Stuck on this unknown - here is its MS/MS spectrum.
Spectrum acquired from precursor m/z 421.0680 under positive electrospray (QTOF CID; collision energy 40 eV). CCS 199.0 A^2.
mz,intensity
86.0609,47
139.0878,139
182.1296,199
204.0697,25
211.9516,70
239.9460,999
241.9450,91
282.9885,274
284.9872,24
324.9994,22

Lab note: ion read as [M+H]+, so M = 421.0680 - 1.0073 = 420.0607 Da.
Allowing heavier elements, C18H18BrFN4O2 fits at +2.4 ppm (RDBE 11).
Going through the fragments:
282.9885 C11H9BrFN2O+, loss of C7H10N2O
239.9460 C9H4BrFNO+, loss of C9H15N3O
211.9516 C8H4BrFN+, loss of C10H15N3O2
86.0609 C4H8NO+, loss of C14H11BrFN3O
Each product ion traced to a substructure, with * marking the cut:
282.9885 *CCN(*)C(=O)c1cc2c(F)cc(Br)cc2[nH]1
239.9460 *C(=O)c1cc2c(F)cc(Br)cc2[nH]1
211.9516 *c1cc2c(F)cc(Br)cc2[nH]1
86.0609 *C1COCCN1*
ID: Cc1n[nH]c(C)c1C1COCCN1C(=O)c1cc2c(F)cc(Br)cc2[nH]1  FORMULA: C18H18BrFN4O2
